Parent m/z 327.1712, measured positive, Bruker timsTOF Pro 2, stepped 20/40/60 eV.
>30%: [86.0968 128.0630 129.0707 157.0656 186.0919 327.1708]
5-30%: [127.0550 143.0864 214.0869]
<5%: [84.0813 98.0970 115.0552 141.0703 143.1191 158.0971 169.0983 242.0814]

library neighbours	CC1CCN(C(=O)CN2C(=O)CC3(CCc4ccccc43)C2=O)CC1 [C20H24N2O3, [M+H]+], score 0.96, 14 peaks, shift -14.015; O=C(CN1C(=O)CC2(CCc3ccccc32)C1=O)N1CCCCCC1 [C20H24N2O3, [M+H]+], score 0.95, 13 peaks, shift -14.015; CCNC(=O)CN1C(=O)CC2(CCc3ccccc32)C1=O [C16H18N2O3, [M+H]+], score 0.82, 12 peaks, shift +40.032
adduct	[M+H]+
neutral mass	326.1630
candidate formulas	C19H22N2O3 (+2.7 ppm), C24H22O (-9.6 ppm), C9H26N8OS2 (-9.7 ppm); 40 CHNOPSFCl formulas within 10 ppm
formula	C19H22N2O3
precursor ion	C19H23N2O3+
smiles	O=C(CN1C(=O)CC2(CCc3ccccc32)C1=O)N1CCCCC1
name	1'-[2-oxo-2-(piperidin-1-yl)ethyl]-2,3-dihydrospiro[indene-1,3'-pyrrolidine]-2',5'-dione
